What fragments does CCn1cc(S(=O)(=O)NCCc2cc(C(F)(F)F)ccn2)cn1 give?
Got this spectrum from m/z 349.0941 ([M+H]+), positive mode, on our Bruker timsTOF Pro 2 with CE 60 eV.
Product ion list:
> 30 %: 146.0219 [C6H3F3N+] 161.0452 162.0532 [C7H7F3N+] 174.0532 [C8H7F3N+]
5–30 %: 159.0234 160.0373 [C7H5F3N+] 187.0484 [C8H6F3N2+] 189.0639 [C8H8F3N2+]
CCS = 176.1
